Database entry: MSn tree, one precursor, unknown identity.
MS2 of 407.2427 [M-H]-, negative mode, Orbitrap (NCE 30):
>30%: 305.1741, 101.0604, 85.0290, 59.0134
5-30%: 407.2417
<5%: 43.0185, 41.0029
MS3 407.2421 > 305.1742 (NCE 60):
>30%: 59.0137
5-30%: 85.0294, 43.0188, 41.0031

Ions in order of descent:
C23H35O6- -(C5H10O2)-> C18H25O4-
Formula	C23H36O6
Np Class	Polyketides / Cyclic polyketides
Smiles	CCC(C)C(=O)OC1CCC=C2C=CC(C)C(CCC(O)CC(O)CC(=O)O)C21
Name	Mevinic acid
Main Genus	Penicillium
